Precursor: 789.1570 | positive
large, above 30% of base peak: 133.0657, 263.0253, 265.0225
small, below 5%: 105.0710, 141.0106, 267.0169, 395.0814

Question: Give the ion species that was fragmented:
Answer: [2M+H]+
Question: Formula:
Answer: C18H19ClN2O4S
Question: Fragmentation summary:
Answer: 133.0657 C9H9O+
Question: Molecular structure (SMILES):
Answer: CC1Oc2ccccc2C1NC(=O)NCc1ccc(S(C)(=O)=O)c(Cl)c1
Question: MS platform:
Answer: Bruker timsTOF Pro 2
Question: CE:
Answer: 40 eV
Question: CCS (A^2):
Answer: 287.4
